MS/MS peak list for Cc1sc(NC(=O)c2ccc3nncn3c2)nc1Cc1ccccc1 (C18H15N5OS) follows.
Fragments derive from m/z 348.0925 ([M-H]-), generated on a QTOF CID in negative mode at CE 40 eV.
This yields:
mass_to_charge:91.030 rel_int:0.115, mass_to_charge:118.042 rel_int:0.908, mass_to_charge:143.037 rel_int:0.277, mass_to_charge:161.044 rel_int:0.024, mass_to_charge:186.042 rel_int:1.000, mass_to_charge:206.039 rel_int:0.030, mass_to_charge:214.032 rel_int:0.024, mass_to_charge:305.087 rel_int:0.373, mass_to_charge:348.093 rel_int:0.119
